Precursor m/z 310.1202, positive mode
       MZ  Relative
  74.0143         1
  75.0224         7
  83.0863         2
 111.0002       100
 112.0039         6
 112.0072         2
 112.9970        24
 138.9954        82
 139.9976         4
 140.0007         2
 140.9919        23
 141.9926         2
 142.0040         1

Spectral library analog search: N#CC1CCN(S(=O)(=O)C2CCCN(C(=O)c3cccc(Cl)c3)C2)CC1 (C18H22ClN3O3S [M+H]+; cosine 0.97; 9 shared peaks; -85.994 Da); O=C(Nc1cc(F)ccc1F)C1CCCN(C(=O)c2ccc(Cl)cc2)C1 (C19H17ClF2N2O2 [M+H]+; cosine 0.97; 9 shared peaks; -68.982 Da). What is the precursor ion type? [M+H]+. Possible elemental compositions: C15H20NO4P (-0.2 ppm), C16H20ClNO3 (-0.8 ppm), C10H20F4NO3P (+4.0 ppm), C9H19N5O5S (+7.2 ppm); 38 CHNOPSFCl formulas within 10 ppm. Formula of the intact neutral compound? C16H20ClNO3. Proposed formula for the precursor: C16H21ClNO3+. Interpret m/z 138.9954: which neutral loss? C9H17NO2. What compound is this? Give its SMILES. O=C(CCNC(=O)c1ccc(Cl)cc1)OC1CCCCC1. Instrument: Bruker timsTOF Pro 2. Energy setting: 60 eV. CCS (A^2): 179.6.
